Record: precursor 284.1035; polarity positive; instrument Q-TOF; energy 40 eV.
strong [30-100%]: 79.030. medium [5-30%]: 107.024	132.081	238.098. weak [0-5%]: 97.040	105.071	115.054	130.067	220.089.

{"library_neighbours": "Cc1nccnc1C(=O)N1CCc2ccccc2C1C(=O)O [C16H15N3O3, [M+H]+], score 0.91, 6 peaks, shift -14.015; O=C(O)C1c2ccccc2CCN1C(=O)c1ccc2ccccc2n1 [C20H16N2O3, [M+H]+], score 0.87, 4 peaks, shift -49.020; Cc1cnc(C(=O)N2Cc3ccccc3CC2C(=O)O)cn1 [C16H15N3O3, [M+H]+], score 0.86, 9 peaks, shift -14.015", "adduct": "[M+H]+", "candidate_formulas": "C15H13N3O3 (+1.9 ppm), C9H15F2N3O5 (-6.2 ppm), C10H19F2N3S2 (-9.3 ppm); 29 CHNOPSFCl formulas within 10 ppm", "formula": "C15H13N3O3", "fragments": "238.098 C14H12N3O+; 132.081 C9H10N+; 115.054 C9H7+; 107.024 C5H3N2O+; 79.030 C4H3N2+", "neutral_losses": "CH2O2 (formic acid (or H2O + CO)) to 238.098", "groups": "carboxylic acid; amide; benzene ring", "smiles": "O=C(O)C1c2ccccc2CCN1C(=O)c1cnccn1"}
